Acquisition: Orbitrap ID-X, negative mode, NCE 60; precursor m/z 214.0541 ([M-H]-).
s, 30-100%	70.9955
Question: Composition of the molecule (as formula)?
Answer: C9H13NO3S
Question: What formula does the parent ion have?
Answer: C9H12NO3S-
Question: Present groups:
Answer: carboxylic acid; methoxy; thiazole
Question: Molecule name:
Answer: 2-(2-methoxypropan-2-yl)-4-methyl-1,3-thiazole-5-carboxylic acid
Question: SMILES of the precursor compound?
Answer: c1(C)nc(C(C)(C)OC)sc1C(=O)O
